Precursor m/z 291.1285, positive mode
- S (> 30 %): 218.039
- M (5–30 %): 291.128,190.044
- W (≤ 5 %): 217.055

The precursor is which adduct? [M+H]+. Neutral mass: 290.1201. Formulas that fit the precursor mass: C14H18N4OS (+3.8 ppm), C16H16F2N2O (-6.4 ppm), C16H19ClN2O (+9.1 ppm), C15H19N2O2P (+9.7 ppm); 29 CHNOPSFCl formulas within 10 ppm. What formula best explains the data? C14H18N4OS. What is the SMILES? CC(C)CNC(=O)CSc1nncn1-c1ccccc1. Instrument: Bruker timsTOF Pro 2. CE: 20 eV.
